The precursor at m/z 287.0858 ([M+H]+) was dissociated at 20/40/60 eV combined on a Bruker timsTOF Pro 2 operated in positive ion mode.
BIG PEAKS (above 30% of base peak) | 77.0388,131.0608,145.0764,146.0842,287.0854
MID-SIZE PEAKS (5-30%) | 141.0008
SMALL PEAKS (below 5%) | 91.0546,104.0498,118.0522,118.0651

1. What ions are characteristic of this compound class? 77.0388 = phenyl
2. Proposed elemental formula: C15H14N2O2S
3. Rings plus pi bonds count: 10
4. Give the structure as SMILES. Cc1cc2ncn(S(=O)(=O)c3ccccc3)c2cc1C
